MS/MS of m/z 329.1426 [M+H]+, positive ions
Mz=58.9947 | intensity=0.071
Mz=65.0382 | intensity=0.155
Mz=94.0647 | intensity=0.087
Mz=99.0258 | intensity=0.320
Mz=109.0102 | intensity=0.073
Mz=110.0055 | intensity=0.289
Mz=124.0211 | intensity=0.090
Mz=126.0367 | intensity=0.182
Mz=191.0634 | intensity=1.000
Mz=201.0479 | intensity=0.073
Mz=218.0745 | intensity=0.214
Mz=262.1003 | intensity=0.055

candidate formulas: C17H20N4OS (-1.4 ppm), C14H26F2O2S2 (+3.3 ppm), C12H24O10 (-4.9 ppm); 22 CHNOPSFCl formulas within 5 ppm
formula: C17H20N4OS
fragments: 218.0745 C11H12N3S+, 191.0634 C10H11N2S+, 126.0367 C6H8NS+, 124.0211 C6H6NS+, 65.0382 C5H5+
smiles: CC(C)c1sc(-n2cccc2)nc1C(=O)NCCn1cccc1
instrument: Orbitrap ID-X
collision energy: NCE 60
